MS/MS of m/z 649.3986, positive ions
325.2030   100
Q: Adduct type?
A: [2M+H]+
Q: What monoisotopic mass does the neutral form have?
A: 324.1950
Q: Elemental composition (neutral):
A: C19H24N4O
Q: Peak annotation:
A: 325.2030 C19H25N4O+
Q: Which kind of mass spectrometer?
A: Bruker timsTOF Pro 2
Q: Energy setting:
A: 40 eV
Q: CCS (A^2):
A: 281.6
